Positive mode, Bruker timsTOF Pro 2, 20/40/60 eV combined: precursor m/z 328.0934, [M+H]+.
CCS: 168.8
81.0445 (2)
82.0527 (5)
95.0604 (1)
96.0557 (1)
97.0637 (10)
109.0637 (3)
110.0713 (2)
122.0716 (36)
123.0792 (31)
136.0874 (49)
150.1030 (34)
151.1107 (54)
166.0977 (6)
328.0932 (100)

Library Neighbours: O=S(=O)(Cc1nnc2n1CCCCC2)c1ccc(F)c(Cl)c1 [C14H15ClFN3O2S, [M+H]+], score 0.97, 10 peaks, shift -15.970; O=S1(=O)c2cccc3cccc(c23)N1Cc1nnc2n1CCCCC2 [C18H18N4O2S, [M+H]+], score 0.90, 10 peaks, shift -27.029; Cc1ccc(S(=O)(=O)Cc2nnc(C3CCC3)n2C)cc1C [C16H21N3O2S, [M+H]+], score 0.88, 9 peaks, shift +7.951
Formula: C14H15F2N3O2S
Fragments: 150.1030 C8H12N3+, 136.0874 C7H10N3+, 122.0716 C6H8N3+
Groups: sulfone, benzene ring, aryl fluoride
Smiles: O=S(=O)(Cc1nnc2n1CCCCC2)c1cc(F)ccc1F
